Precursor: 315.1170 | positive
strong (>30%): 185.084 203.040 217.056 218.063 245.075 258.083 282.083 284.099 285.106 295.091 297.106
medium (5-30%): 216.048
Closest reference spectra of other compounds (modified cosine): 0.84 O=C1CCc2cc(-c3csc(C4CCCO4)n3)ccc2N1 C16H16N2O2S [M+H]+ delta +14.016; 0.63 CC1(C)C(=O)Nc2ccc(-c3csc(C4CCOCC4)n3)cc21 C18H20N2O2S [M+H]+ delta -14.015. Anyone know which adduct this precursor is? [M+H]+. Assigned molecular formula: C17H18N2O2S. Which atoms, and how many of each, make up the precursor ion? C17H19N2O2S+. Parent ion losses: H2O (water) to 297.106, CH2O (formaldehyde) to 285.106. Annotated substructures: lactam; benzene ring; thiazole. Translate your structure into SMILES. Cc1sc(C2CCCO2)nc1-c1ccc2c(c1)CC(=O)N2C. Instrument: Bruker timsTOF Pro 2. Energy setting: 40 eV. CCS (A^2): 179.8.
